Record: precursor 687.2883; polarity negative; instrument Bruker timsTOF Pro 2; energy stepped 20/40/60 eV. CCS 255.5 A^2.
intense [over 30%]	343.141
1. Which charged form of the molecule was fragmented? [2M-H]-
2. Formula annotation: C17H20N4O4
